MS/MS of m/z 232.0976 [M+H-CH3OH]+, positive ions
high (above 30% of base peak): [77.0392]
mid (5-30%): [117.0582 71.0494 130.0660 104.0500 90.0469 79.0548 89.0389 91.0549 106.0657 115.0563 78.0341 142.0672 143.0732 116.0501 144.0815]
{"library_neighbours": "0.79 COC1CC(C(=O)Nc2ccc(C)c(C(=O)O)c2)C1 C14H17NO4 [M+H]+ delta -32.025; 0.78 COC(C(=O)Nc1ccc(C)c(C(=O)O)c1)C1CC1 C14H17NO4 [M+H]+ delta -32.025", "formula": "C14H17NO4", "diagnostic_ions": "77.0392 = phenyl", "smiles": "COC(=O)c1ccc(C)c(NC(=O)C2CCCO2)c1", "instrument": "Bruker timsTOF Pro 2", "collision_energy": "60 eV", "ccs": "150.3"}
